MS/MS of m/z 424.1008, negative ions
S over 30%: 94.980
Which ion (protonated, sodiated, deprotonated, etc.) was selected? [M-H]-
Give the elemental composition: C18H23N3O5S2
What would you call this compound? 1-[(3,4-DIMETHOXYPHENYL)SULFONYL]-N-[(2-METHYL-1,3-THIAZOL-4-YL)METHYL]PROLINAMIDE
Enter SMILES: COc1ccc(S(=O)(=O)N2CCCC2C(=O)NCc2csc(C)n2)cc1OC
Which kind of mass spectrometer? Orbitrap ID-X
CE: NCE 15%
